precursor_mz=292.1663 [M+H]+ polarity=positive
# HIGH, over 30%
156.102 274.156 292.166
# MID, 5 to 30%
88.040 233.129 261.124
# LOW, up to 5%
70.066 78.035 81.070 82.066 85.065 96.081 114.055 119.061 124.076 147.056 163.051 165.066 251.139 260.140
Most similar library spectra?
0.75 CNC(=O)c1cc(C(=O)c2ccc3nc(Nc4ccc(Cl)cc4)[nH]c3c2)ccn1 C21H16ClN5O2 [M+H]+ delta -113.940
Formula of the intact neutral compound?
C15H21N3O3
Which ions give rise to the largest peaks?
274.156 C15H20N3O2+; 261.124 C14H17N2O3+; 233.129 C13H17N2O2+; 163.051 C8H7N2O2+; 156.102 C8H14NO2+; 85.065 C5H9O+; 82.066 C5H8N+
Annotation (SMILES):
CNC(=O)c1ccc(C(=O)N2CCC(C)(OC)CC2)cn1
Which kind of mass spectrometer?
Bruker timsTOF Pro 2
Energy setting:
20/40/60 eV combined
Collision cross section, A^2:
176.1
